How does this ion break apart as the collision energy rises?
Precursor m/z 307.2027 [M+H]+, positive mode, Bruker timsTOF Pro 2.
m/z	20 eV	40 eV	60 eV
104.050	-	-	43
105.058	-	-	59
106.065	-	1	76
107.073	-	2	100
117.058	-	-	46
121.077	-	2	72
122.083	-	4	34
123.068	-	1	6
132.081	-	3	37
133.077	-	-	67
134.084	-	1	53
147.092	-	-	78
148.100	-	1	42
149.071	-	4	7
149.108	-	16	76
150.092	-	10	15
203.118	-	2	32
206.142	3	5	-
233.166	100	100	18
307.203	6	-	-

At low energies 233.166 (C14H21N2O+) dominates the spectrum; 107.073 (C7H9N+) does so at high energies.
{"fragments": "233.166 C14H21N2O+, 203.118 C12H15N2O+, 150.092 C9H12NO+, 149.108 C9H13N2+, 148.100 C9H12N2+, 147.092 C9H11N2+, 133.077 C8H9N2+, 132.081 C9H10N+", "formula": "C17H26N2O3", "smiles": "CCOC(=O)C(C)Nc1ccc(C)c(NC(=O)C(C)(C)C)c1"}
